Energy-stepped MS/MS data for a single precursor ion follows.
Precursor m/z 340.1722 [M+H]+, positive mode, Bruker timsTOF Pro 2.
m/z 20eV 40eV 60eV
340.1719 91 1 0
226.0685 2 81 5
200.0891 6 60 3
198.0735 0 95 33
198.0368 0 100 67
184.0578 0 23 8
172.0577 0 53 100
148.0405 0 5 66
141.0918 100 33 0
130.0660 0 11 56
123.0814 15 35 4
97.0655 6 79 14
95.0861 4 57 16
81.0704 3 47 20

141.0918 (C8H13O2+) dominates at low energy and 172.0577 (C8H8F2NO+) at high energy.
1. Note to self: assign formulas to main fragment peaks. 226.0685 C11H10F2NO2+; 200.0891 C10H12F2NO+; 198.0735 C10H10F2NO+; 198.0368 C9H6F2NO2+; 184.0578 C9H8F2NO+; 172.0577 C8H8F2NO+; 141.0918 C8H13O2+; 97.0655 C6H9O+
2. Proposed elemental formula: C18H23F2NO3
3. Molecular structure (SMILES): O=C(CCC1CCCCO1)N1CCCc2cc(OC(F)F)ccc21
